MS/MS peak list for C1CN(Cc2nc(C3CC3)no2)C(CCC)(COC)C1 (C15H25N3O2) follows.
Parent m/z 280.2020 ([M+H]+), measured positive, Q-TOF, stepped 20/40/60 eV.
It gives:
[96.0811,4] <C6H10N+>
[109.0886,3] <C7H11N+>
[113.0961,3] <C7H13O+>
[128.1075,11] <C7H14NO+>
[138.1282,26] <C9H16N+>
[140.1437,7] <C9H18N+>
[170.1547,100] <C10H20NO+>
[280.2019,4] <C15H26N3O2+>
Ion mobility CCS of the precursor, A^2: 168.2
